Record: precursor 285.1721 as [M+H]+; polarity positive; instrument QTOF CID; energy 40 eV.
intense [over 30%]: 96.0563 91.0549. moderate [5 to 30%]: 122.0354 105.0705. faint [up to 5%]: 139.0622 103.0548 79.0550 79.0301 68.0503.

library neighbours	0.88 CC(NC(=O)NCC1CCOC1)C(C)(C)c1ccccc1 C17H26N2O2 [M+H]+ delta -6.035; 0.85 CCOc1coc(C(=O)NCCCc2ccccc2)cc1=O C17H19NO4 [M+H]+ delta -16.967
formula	C16H20N4O
fragments	139.0622 C5H7N4O+, 122.0354 C5H4N3O+, 105.0705 C8H9+, 96.0563 C4H6N3+, 91.0549 C7H7+
diagnostic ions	91.0549 = benzyl/tropylium
smiles	c1(NC(=O)NC(CC(C)C)c2ccccc2)cccnn1
